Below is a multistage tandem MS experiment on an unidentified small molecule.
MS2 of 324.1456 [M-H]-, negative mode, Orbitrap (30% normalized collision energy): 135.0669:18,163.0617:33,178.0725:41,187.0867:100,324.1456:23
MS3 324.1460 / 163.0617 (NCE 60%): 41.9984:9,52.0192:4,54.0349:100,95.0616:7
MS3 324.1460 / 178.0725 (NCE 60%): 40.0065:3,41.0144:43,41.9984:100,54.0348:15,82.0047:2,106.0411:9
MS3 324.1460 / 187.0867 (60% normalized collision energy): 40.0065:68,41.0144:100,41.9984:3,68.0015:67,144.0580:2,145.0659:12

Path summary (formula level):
C17H18N5O2-, minus C10H11NO gives C7H7N4O-
C17H18N5O2-, minus C10H10O gives C7H8N5O-
Best-fit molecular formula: C17H19N5O2
Putative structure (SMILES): Cc1cc(-c2nnc(NC(=O)Cc3ccc(C)c(C)c3)o2)n(C)n1
